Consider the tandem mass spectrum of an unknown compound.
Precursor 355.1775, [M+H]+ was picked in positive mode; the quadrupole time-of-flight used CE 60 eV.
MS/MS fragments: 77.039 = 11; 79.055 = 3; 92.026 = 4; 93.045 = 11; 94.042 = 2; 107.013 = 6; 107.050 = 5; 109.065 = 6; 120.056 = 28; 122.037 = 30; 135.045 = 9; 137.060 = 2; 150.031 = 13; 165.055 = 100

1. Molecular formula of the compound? C19H22N4O3
2. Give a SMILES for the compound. COc1ccc(C(=O)NC(c2nnc3ccccn23)C(C)C)c(OC)c1
